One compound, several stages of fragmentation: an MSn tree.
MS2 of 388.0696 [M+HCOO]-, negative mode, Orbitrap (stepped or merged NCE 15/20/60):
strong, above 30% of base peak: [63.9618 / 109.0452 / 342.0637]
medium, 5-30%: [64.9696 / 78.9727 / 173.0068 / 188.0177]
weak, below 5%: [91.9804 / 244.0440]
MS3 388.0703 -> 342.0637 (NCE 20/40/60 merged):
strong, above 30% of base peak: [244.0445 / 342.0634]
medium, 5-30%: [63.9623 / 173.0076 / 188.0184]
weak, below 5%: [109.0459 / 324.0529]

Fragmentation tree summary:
C16H19FNO5S2- -(CH2O2)-> C15H17FNO3S2-
Which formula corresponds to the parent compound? C15H18FNO3S2. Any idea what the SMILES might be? CC(O)(CNS(=O)(=O)Cc1cccc(F)c1)Cc1ccsc1. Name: 1-(3-fluorophenyl)-N-{2-hydroxy-2-[(thiophen-3-yl)methyl]propyl}methanesulfonamide.
